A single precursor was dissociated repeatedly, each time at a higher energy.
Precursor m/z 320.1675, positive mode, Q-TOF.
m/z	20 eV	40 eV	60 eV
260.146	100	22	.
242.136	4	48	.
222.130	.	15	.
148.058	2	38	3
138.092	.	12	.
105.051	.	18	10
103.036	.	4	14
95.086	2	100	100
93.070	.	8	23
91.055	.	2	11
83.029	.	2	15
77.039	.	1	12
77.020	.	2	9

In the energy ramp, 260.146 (C13H20F2NO2+) starts as the base peak and 95.086 (C7H11+) ends as it.
- Which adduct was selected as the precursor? [M+H]+
- Major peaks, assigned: 260.146 C13H20F2NO2+, 242.136 C13H18F2NO+, 222.130 C10H18F2NO2+, 148.058 C6H8F2NO+, 138.092 C8H12NO+, 105.051 C5H7F2+, 103.036 C5H5F2+, 95.086 C7H11+
- Suggest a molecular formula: C15H23F2NO4
- Give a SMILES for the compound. COC(=O)C1(NC(=O)C(F)(F)C2(O)CCC2)CCCCCC1
